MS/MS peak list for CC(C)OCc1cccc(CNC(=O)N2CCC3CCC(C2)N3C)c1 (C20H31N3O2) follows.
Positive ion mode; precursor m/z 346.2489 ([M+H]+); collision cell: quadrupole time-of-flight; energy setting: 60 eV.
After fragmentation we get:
High, >30% at m/z 164.028.
Mid, 5-30% at m/z 79.054 [C6H7+], 111.056 [C5H7N2O+], 81.070 [C6H9+], 105.070 [C8H9+], 99.056 [C4H7N2O+], 77.039 [C6H5+], 167.119 [C9H15N2O+].
Ion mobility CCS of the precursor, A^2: 178.9
